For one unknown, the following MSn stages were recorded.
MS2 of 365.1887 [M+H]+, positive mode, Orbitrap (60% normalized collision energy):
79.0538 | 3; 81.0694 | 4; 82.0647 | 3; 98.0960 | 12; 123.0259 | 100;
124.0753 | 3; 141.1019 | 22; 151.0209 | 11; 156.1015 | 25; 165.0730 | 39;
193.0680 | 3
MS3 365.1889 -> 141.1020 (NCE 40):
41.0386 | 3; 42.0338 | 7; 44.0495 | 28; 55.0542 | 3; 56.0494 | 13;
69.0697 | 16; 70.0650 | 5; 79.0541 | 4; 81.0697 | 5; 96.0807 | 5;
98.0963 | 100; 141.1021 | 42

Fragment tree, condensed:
C19H29N2O3S+ -(C12H16O2S)-> C7H13N2O+
1. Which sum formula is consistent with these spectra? C19H28N2O3S
2. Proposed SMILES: O=C(OC)N1CCC(CNC(=O)Cc2ccc(SC(C)C)cc2)CC1
